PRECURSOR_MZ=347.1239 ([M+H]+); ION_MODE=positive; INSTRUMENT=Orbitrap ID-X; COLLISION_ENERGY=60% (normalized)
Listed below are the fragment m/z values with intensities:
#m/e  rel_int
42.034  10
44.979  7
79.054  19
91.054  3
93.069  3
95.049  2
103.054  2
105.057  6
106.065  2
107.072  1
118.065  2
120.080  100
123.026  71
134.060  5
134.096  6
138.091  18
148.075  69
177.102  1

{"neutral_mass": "346.1174", "precursor_ion": "C18H23N2OS2+", "fragments": "148.075 C9H10NO+; 123.026 C7H7S+; 120.080 C8H10N+; 79.054 C6H7+; 42.034 C2H4N+", "formula": "C18H22N2OS2", "rdbe": "9", "groups": "amide; aniline nitrogen; thioether; benzene ring; thiophene", "smiles": "CN(C)c1cccc(C(=O)N2CCSC(c3cccs3)CC2)c1"}
